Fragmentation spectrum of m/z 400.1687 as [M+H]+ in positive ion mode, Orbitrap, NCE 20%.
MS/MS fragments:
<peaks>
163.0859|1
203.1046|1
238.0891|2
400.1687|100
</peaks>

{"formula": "C21H25N3O3S", "smiles": "Cc1nn(CCNS(=O)(=O)c2ccc3c(c2)CCCC3)c(C)c1-c1ccco1"}
